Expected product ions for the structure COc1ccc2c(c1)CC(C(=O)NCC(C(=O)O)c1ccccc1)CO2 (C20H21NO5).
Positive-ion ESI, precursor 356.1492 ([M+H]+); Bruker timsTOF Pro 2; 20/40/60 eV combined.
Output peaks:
{77.039, 81 C6H5+ / 103.055, 461 C8H7+ / 105.070, 195 C8H9+ / 120.081, 609 C8H10N+ / 135.081, 308 C9H11O+ / 148.076, 197 C9H10NO+ / 163.076, 999 C10H11O2+ / 191.071, 151 C11H11O3+ / 220.098, 267 C12H14NO3+ / 310.144, 715 C19H20NO3+ / 338.140, 735 C20H20NO4+ / 356.150, 144 C20H22NO5+}
